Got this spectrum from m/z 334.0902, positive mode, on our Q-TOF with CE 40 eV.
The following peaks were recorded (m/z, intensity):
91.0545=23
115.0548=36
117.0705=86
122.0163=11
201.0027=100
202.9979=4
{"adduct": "[M+H]+", "candidate_formulas": "C17H16FNO3S (-1.7 ppm), C11H15N3O9 (+6.3 ppm), C11H12N9O2P (-6.7 ppm); 76 CHNOPSFCl formulas within 10 ppm", "formula": "C17H16FNO3S", "precursor_ion": "C17H17FNO3S+", "diagnostic_ions": "91.0545 = benzyl/tropylium", "smiles": "CS(=O)(=O)c1ccc(F)c(C(=O)NCC2Cc3ccccc32)c1"}
